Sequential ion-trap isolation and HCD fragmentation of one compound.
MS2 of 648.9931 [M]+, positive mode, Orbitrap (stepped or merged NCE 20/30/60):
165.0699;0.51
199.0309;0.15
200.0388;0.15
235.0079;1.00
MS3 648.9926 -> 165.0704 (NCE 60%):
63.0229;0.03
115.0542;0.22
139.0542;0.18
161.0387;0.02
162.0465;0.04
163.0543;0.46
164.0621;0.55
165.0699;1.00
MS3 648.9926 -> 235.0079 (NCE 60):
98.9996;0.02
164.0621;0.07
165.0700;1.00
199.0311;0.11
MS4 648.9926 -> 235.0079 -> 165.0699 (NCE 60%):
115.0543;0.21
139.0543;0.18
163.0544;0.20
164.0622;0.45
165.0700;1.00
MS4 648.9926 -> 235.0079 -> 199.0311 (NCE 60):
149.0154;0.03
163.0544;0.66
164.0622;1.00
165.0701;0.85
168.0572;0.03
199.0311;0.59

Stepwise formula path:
C31H23Cl6N2O+ -(C18H14Cl6N2O)-> C13H9+
C31H23Cl6N2O+ -(C18H14Cl4N2O)-> C13H9Cl2+ -(Cl2)-> C13H9+
C31H23Cl6N2O+ -(C18H14Cl4N2O)-> C13H9Cl2+ -(ClH)-> C13H8Cl+
- State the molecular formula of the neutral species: C31H23Cl6N2O+
- Which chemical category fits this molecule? Diphenylmethanes
- Can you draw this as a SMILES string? c1(Cl)ccc(C(c2ccc(Cl)cc2)n2cc[n+](CC(OCc3ccc(Cl)cc3Cl)c3ccc(Cl)cc3Cl)c2)cc1
- Substance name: Calmidazolium
